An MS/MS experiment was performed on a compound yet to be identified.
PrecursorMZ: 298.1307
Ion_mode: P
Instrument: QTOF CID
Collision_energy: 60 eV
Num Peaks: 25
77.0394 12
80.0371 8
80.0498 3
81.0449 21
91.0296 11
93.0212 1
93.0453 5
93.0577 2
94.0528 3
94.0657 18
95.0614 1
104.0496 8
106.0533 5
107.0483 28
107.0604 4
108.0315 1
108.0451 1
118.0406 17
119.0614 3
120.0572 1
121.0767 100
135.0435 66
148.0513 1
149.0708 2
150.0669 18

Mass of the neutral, [M+H]+ basis: 298.1307 - 1.0073 = 297.1234 Da
26 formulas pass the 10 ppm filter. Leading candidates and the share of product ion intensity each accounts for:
C12H16FN5O3 -1.0 ppm, 100%
C13H20N3O3P -2.7 ppm, 100%
C15H15N5O2 +2.9 ppm, 100%
C10H16ClN9 +5.7 ppm, 100%
C10H13F2N9 -9.3 ppm, 100%
Tie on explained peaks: C15H15N5O2 vs C10H16ClN9. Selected C15H15N5O2 at +2.9 ppm, RDBE 11.
Fragment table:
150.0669 C7H8N3O+, loss of C8H8N2O
121.0767 C7H9N2+, loss of C8H7N3O2
118.0406 C6H4N3+, loss of C9H12N2O2
104.0496 C7H6N+, loss of C8H10N4O2
94.0657 C6H8N+, loss of C9H8N4O2
93.0453 C5H5N2+, loss of C10H11N3O2
91.0296 C5H3N2+, loss of C10H13N3O2
81.0449 C4H5N2+, loss of C11H11N3O2
80.0371 C4H4N2+, loss of C11H12N3O2
Fragmentation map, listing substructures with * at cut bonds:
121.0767 *C1CCn2cncc2C1
Answer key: 5-(5-{5H,6H,7H,8H-imidazo[1,5-a]pyridin-7-yl}-1,2,4-oxadiazol-3-yl)-2-methoxypyridine (C15H15N5O2); SMILES COc1ccc(-c2noc(C3CCn4cncc4C3)n2)cn1
